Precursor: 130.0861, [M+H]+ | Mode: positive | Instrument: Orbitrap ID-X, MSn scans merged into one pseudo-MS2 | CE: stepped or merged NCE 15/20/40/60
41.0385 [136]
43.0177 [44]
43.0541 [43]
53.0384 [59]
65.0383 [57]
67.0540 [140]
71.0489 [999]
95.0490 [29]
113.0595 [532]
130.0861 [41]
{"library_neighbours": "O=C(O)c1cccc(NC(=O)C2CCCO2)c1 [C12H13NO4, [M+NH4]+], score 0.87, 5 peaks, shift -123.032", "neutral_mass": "129.0790", "candidate_formulas": "C6H11NO2 (-1.2 ppm)", "formula": "C6H11NO2", "precursor_ion": "C6H12NO2+", "neutral_losses": "H3N (ammonia) to 113.0595", "rdbe": "2", "smiles": "C=CC(N)CCC(=O)O", "name": "vigabatrin"}
